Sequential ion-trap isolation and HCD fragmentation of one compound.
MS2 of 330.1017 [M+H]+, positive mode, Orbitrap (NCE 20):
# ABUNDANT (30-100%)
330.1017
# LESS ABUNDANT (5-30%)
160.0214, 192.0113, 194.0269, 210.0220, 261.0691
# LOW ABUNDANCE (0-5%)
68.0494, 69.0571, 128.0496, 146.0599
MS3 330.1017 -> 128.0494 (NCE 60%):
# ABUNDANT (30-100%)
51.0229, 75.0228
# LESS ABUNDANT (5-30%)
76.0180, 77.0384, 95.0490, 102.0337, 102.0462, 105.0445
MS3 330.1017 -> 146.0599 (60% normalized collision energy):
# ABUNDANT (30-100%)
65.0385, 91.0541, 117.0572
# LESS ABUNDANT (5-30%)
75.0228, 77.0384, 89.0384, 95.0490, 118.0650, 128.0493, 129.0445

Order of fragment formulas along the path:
C15H16N5O2S+ -(C6H10N4O2S)-> C9H6N+
FORMULA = C15H15N5O2S
SMILES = O=S(=O)(c1cccc2cccnc12)N1CCC(n2ccnn2)C1
